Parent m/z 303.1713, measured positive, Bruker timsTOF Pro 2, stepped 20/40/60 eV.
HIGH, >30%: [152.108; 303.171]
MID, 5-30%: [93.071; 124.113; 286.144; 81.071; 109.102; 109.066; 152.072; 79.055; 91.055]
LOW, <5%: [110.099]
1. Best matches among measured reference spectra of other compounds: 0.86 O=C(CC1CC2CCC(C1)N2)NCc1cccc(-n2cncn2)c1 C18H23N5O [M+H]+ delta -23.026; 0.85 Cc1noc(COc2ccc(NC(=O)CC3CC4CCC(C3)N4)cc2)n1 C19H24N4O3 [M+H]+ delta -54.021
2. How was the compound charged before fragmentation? [M+H]+
3. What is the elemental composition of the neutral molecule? C17H22N2O3
4. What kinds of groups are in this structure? amide, secondary amine, benzene ring, piperidine, pyrrolidine
5. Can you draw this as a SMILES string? O=C(CC1CC2CCC(C1)N2)Nc1cccc2c1OCCO2
6. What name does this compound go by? 2-{8-azabicyclo[3.2.1]octan-3-yl}-N-(2,3-dihydro-1,4-benzodioxin-5-yl)acetamide
